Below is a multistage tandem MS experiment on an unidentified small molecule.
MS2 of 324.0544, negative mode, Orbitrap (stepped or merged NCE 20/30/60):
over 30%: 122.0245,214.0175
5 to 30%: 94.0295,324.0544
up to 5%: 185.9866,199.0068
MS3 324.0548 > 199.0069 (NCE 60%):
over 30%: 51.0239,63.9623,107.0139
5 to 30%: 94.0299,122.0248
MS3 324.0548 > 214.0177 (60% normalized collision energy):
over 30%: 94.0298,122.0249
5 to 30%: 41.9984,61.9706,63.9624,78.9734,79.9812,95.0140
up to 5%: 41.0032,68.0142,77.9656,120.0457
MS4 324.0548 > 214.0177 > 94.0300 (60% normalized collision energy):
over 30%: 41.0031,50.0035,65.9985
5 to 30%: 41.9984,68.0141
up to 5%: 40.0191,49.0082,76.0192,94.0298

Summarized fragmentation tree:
C14H14NO6S- -(C6H7NO2)-> C8H7O4S-
C14H14NO6S- -(C6H6O2)-> C8H8NO4S- -(C3H4O3S)-> C5H4NO-
1. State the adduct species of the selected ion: [M-H]-
2. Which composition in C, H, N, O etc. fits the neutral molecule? C14H15NO6S
3. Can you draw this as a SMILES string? O=C(O)C1C=CC(NS(=O)(=O)c2ccc3c(c2)OCCO3)C1
